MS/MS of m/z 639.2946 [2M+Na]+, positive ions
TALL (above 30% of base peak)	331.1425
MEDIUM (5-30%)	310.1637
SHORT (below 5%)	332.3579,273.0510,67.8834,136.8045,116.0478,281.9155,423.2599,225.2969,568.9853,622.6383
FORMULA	C19H20N2O2
FRAGMENTS	331.1425 C19H20N2NaO2+
SMILES	Cc1ccc(CN(C)C(=O)c2ccc3c(c2)CCC(=O)N3)cc1
INSTRUMENT	Bruker timsTOF Pro 2
COLLISION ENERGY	20/40/60 eV combined
CCS	201.1
